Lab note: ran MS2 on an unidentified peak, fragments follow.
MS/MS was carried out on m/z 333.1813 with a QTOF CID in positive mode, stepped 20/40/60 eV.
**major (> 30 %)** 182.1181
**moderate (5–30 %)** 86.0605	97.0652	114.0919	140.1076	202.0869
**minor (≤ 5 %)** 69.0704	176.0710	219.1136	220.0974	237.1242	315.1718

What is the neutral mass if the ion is [M+H]+? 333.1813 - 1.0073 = 332.1740 Da.
Candidate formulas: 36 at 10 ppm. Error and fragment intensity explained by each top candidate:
C18H24N2O4 +1.3 ppm, 100%
C13H25ClN6O2 +3.8 ppm, 94%
C11H21FN8O3 +5.9 ppm, 97%
C14H20N8O2 +9.3 ppm, 95%
C18H24N2O4 (+1.3 ppm, RDBE 8) gives the best fit to the product ions.
Major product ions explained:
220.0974 C12H14NO3+, loss of C6H11NO
202.0869 C12H12NO2+, loss of C6H13NO2
182.1181 C10H16NO2+, loss of C8H9NO2
140.1076 C8H14NO+, loss of C10H11NO3
114.0919 C6H12NO+, loss of C12H13NO3
97.0652 C6H9O+, loss of C12H16N2O3
86.0605 C4H8NO+, loss of C14H17NO3
Bond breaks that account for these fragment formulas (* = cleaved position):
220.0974 *C(C)CC(=O)Nc1cc(C(=O)O)ccc1C
202.0869 *C(=O)c1ccc(C)c(NC(=O)CC(*)C)c1
182.1181 *C(=O)CC(C)NC(=O)C1CCCC1
140.1076 *C(C)NC(=O)C1CCCC1
With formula C18H24N2O4, the structure that explains the spectrum is Cc1ccc(C(=O)O)cc1NC(=O)CC(C)NC(=O)C1CCCC1.
